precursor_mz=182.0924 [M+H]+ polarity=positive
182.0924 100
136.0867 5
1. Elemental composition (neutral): C8H11N3O2
2. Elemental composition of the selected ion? C8H12N3O2+
3. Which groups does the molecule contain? carboxylic acid
4. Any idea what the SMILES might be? O=C(O)C1CCc2nncn2CC1
5. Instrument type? Orbitrap ID-X
6. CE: NCE 20
